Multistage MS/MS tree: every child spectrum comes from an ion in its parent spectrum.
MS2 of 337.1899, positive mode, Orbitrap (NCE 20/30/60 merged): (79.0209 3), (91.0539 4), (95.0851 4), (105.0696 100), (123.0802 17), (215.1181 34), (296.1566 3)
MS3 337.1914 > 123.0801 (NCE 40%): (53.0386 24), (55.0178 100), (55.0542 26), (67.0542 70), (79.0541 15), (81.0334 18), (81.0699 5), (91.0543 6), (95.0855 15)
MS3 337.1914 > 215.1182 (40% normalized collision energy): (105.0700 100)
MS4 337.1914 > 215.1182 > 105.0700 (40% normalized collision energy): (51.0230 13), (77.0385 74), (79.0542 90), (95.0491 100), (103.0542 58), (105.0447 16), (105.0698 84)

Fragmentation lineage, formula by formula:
C21H25N2O2+ -(C13H14N2O)-> C8H11O+
C21H25N2O2+ -(C8H10O)-> C13H15N2O+ -(C5H6N2O)-> C8H9+
Which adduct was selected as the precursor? [M+H-H2O]+. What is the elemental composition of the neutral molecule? C21H26N2O3. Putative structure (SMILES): c1cc(Cn2cccc(NC(=O)CC3(O)CCCCC3)c2=O)ccc1C.
